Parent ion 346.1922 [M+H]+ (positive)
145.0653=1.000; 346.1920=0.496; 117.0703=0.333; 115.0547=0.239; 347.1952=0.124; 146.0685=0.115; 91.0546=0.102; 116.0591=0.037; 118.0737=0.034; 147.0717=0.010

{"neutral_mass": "345.1841", "candidate_formulas": "C19H24FN3O2 (-1.0 ppm), C10H26F2N7O2P (-1.3 ppm), C22H23N3O (+2.3 ppm); 37 CHNOPSFCl formulas within 10 ppm", "formula": "C22H23N3O", "fragments": "145.0653 C10H9O+, 117.0703 C9H9+, 115.0547 C9H7+, 91.0546 C7H7+", "diagnostic_ions": "91.0546 = benzyl/tropylium", "smiles": "N1(C(=O)c2ccc3c(c2)CCC3)CCC(c2nc3ccccc3[nH]2)CC1", "instrument": "Bruker timsTOF Pro 2", "collision_energy": "stepped 20/40/60 eV", "ccs": "187.2"}
